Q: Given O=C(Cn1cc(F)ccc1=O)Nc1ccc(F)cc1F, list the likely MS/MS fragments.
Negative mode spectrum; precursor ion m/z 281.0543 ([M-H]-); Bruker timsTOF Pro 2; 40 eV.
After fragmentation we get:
mz = 78.0342, 98.0161, 99.0245, 106.0291, 112.0199, 115.0307, 116.0120, 119.0240, 126.0352, 128.0305, 130.0172, 136.0201, 165.0445, 185.0518, 186.0379, 213.0455, 221.0352, 241.0415
Abund = 28, 13, 6, 57, 100, 3, 4, 3, 11, 7, 2, 68, 3, 21, 9, 15, 2, 6
ann = C5H4N-, -, -, C6H4NO-, C5H3FNO-, -, -, C6H3N2O-, -, C6H4F2N-, C7H2N2O-, C7H3FNO-, -, -, -, C12H6FN2O-, C13H5N2O2-, C13H6FN2O2-
Ion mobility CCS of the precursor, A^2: 167.4
